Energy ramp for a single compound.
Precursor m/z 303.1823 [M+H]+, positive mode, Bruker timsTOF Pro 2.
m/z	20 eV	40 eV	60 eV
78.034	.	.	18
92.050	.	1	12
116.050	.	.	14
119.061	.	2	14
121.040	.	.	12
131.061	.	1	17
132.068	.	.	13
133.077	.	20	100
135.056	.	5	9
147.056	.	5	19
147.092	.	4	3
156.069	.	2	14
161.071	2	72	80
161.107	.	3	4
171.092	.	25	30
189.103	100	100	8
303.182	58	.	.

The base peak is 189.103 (C11H13N2O+) when the collision energy is low and 133.077 (C8H9N2+) when it is high.
1. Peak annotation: 189.103 C11H13N2O+, 171.092 C11H11N2+, 161.071 C9H9N2O+, 156.069 C10H8N2+, 147.056 C8H7N2O+, 133.077 C8H9N2+, 132.068 C8H8N2+, 131.061 C8H7N2+
2. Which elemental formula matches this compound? C16H22N4O2
3. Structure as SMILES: NC(=O)C1CCN(C(=O)c2cccnc2N2CCCCC2)C1
4. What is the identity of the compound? 1-[2-(piperidin-1-yl)pyridine-3-carbonyl]pyrrolidine-3-carboxamide
